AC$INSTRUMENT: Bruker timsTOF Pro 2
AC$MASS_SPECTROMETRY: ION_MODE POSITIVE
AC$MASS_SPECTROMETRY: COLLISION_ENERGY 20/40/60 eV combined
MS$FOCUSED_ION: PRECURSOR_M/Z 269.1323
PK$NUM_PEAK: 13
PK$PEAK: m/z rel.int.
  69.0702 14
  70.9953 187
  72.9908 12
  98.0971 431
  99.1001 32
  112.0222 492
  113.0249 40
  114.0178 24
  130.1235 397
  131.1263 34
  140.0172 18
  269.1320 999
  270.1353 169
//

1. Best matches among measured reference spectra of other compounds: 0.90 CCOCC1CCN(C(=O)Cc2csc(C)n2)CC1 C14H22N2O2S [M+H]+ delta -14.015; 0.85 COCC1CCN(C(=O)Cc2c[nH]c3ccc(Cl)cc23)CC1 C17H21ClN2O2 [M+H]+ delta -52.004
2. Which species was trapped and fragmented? [M+H]+
3. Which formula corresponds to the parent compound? C13H20N2O2S
4. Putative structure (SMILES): COCC1CCN(C(=O)Cc2csc(C)n2)CC1
